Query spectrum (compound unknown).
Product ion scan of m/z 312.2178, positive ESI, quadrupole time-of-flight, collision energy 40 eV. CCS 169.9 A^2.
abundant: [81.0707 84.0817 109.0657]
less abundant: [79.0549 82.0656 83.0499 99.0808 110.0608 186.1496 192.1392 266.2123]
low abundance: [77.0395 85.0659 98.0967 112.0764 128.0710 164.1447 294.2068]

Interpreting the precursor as [M+H]+ gives M = 312.2178 - 1.0073, i.e. 311.2105 Da.
With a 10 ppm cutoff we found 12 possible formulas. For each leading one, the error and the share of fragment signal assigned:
C18H25N5 -1.5 ppm, 54%
C17H29NO4 +2.8 ppm, 100%
C15H26FN5O -5.2 ppm, 99%
The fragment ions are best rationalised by C17H29NO4 (delta +2.8 ppm, RDBE 4).
Can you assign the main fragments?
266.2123 C16H28NO2+, loss of CH2O2
186.1496 C10H20NO2+, loss of C7H10O2
110.0608 C6H8NO+, loss of C11H22O3
109.0657 C7H9O+, loss of C10H21NO3
99.0808 C6H11O+, loss of C11H19NO3
84.0817 C5H10N+, loss of C12H20O4; tetrahydropyridinium (piperidine type)
83.0499 C5H7O+, loss of C12H23NO3
81.0707 C6H9+, loss of C11H21NO4
79.0549 C6H7+, loss of C11H23NO4
Bond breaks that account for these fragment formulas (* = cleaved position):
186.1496 *N1CCC(OCC2CCOC2)CC1
110.0608 *C(=O)N1CCC(*)CC1
109.0657 *C(=O)C1(*)CCCCC1
99.0808 *C1(O)CCCCC1
All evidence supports C17H29NO4 with the connectivity O=C(N1CCC(OCC2CCOC2)CC1)C1(O)CCCCC1.
